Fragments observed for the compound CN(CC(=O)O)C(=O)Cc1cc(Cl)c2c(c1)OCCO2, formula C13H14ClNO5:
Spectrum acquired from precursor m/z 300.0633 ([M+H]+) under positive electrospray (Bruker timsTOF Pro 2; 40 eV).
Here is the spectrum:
strong (>30%): 183.0213 [C9H8ClO2+]
medium (5-30%): 155.0270 [C8H8ClO+] 157.0066 [C7H6ClO2+]
weak (<5%): 91.0560 [C7H7+] 127.0304 [C7H8Cl+] 137.0220 138.9958 [C7H4ClO+] 165.0115 [C9H6ClO+]
Collision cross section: 168.4
